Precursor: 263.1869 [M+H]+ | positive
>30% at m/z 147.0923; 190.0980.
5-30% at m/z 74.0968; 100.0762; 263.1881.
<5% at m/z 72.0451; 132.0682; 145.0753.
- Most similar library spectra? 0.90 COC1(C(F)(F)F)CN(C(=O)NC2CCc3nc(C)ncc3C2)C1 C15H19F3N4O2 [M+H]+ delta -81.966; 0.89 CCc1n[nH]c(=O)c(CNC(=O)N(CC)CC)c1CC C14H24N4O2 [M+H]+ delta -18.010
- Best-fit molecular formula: C14H22N4O
- Annotate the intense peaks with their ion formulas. 190.0980 C10H12N3O+, 147.0923 C9H11N2+, 100.0762 C5H10NO+, 74.0968 C4H12N+
- SMILES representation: CCN(CC)C(=O)NC(c1nccc(C)n1)C1CC1
- Proper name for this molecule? 1-[cyclopropyl(4-methylpyrimidin-2-yl)methyl]-3,3-diethylurea
- MS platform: Bruker timsTOF Pro 2
- Energy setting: 20 eV
- Collision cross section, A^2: 161.5
